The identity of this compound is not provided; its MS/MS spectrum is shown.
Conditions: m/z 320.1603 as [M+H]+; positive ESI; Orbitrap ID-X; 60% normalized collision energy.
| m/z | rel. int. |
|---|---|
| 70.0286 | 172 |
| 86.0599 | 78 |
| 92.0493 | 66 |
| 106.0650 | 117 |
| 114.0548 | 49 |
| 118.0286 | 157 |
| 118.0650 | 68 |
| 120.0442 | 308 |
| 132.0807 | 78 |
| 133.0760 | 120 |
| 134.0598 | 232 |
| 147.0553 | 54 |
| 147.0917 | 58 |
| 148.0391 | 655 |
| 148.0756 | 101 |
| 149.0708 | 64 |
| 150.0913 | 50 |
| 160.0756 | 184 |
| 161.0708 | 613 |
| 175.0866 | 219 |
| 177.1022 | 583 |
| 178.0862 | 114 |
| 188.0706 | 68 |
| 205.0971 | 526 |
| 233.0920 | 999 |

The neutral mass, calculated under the [M+H]+ assumption, is 320.1603 - 1.0073 = 319.1530 Da.
Mass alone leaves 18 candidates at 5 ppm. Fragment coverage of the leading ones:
C14H23F2N3OS +0.1 ppm, 54%
C16H21N3O4 -0.6 ppm, 100%
C11H22ClN7O2 +2.1 ppm, 27%
C10H22N7O3P +2.7 ppm, 67%
C9H18FN9O3 +4.3 ppm, 74%
best_formula=C16H21N3O4 ppm_error=-0.6 rdbe=8
Candidate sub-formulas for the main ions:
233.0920 C12H13N2O3+, loss of morpholine (C4H9NO)
205.0971 C11H13N2O2+, loss of C5H9NO2
177.1022 C10H13N2O+, loss of C6H9NO3
175.0866 C10H11N2O+, loss of C6H11NO3
161.0708 C9H9N2O+, loss of C7H13NO3
160.0756 C10H10NO+, loss of C6H12N2O3
148.0391 C8H6NO2+, loss of C8H16N2O2
120.0442 C7H6NO+, loss of C9H16N2O3
70.0286 C3H4NO+, loss of C13H18N2O3
Structural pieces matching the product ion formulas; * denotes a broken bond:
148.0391 *C(=O)c1cc(N)cc(C(*)=O)c1
The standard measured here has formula C16H21N3O4 and structure Nc1cc(C(=O)N2CCOCC2)cc(C(=O)N2CCOCC2)c1.
